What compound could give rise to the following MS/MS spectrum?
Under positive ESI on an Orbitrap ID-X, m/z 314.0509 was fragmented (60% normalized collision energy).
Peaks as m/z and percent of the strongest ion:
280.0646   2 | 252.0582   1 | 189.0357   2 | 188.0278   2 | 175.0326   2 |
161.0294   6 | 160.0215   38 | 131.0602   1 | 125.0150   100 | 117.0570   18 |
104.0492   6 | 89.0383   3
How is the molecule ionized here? [M+H]+
Dominant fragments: 125.0150 C7H6Cl+; 89.0383 C7H5+
Peak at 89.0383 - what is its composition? C7H5+
What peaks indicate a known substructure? 125.0150 = chlorobenzyl
What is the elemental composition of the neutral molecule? C16H12ClN3S
Structure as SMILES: Clc1ccc(CSc2ccc(-c3ccccn3)nn2)cc1
